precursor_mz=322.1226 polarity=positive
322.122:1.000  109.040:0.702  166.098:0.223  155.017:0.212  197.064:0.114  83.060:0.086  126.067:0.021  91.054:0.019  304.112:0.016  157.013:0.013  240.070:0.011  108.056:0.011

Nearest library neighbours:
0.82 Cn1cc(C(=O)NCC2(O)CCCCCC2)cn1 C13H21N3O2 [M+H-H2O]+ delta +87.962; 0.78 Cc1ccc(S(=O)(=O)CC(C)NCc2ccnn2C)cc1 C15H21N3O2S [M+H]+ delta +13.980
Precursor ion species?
[M+H]+
If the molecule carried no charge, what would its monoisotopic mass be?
321.1147
Best-fit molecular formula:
C15H19N3O3S
Fragment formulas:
166.098 C8H12N3O+, 155.017 C7H7O2S+, 109.040 C5H5N2O+
Proposed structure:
Cc1ccc(S(=O)(=O)CC(C)NC(=O)c2ccnn2C)cc1
MS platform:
Bruker timsTOF Pro 2
Collision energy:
20 eV
CCS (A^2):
178.3
